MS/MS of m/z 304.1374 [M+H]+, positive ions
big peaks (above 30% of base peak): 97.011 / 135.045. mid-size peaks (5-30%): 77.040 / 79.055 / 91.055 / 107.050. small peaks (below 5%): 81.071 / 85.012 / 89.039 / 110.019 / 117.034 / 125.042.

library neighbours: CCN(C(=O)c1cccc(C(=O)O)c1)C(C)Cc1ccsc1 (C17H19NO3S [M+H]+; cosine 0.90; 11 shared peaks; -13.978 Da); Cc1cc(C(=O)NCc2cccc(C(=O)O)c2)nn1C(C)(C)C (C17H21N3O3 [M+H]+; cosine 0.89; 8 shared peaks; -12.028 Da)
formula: C17H21NO2S
fragments: 135.045 C8H7O2+, 97.011 C5H5S+, 91.055 C7H7+, 79.055 C6H7+, 77.040 C6H5+
diagnostic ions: 91.055 = benzyl/tropylium; 77.040 = phenyl
smiles: CCN(Cc1cccc(C(=O)O)c1)C(C)Cc1ccsc1
instrument: Bruker timsTOF Pro 2
collision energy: 60 eV
ccs: 166.0
